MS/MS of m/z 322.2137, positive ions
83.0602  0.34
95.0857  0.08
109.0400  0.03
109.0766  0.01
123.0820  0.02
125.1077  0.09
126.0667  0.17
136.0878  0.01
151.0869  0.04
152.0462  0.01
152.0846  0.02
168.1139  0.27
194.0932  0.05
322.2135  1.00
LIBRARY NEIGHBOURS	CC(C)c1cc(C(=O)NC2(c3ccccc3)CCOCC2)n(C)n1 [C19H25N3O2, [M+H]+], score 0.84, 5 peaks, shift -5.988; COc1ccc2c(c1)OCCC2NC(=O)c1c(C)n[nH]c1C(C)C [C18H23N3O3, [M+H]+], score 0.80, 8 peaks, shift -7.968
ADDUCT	[M+H]+
CANDIDATE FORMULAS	C10H27N9OS (+1.5 ppm), C17H27N3O3 (+3.7 ppm), C15H24FN7 (-4.0 ppm), C22H27NO (-8.8 ppm), C17H30ClF2N (+9.2 ppm); 16 CHNOPSFCl formulas within 10 ppm
FORMULA	C17H27N3O3
SMILES	c1c(C(C)C)nn(C)c1C(=O)NC1(C)CCCCC1C(=O)OC
INSTRUMENT	Bruker timsTOF Pro 2
COLLISION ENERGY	20/40/60 eV combined
CCS	183.2
